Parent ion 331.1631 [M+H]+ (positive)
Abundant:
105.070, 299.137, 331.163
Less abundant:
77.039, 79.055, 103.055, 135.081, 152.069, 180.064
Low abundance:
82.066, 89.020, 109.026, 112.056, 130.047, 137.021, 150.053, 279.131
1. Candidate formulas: C11H27FN4O2S2 (-0.4 ppm), C16H21F3N2O2 (+0.9 ppm), C14H26N4OS2 (+3.1 ppm), C11H22N8O2S (-8.5 ppm); 46 CHNOPSFCl formulas within 10 ppm
2. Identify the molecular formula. C16H21F3N2O2
3. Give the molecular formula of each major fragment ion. 299.137 C15H18F3N2O+, 180.064 C7H9F3NO+, 152.069 C6H9F3N+, 150.053 C6H7F3N+, 135.081 C9H11O+, 105.070 C8H9+, 103.055 C8H7+, 77.039 C6H5+
4. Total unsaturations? 6
5. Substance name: (3S,4S)-N-{[3-(methoxymethyl)phenyl]methyl}-1-methyl-4-(trifluoromethyl)pyrrolidine-3-carboxamide
6. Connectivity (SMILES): COCc1cccc(CNC(=O)C2CN(C)CC2C(F)(F)F)c1
7. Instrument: Bruker timsTOF Pro 2
8. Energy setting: 20/40/60 eV combined
9. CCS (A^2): 170.3
